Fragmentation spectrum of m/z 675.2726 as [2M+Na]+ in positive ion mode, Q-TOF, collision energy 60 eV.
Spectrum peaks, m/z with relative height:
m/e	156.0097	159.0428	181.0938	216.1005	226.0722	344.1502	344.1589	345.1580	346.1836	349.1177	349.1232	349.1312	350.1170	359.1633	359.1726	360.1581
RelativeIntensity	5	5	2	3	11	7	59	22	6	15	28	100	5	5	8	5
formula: C14H22N4O3S
smiles: CN1C(=O)CCC(CNS(=O)(=O)C2CC2)C1c1cnn(C)c1
